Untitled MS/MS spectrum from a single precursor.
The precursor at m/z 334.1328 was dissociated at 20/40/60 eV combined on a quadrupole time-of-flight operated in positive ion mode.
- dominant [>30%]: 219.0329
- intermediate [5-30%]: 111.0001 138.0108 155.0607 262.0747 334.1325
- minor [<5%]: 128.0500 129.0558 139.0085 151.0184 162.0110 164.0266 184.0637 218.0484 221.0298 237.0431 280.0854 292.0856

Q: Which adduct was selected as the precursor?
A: [M+H]+
Q: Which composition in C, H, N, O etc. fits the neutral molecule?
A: C17H20ClN3O2
Q: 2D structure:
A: Cc1cn(-c2ccccc2Cl)nc1C(=O)N1CCOCCC1C
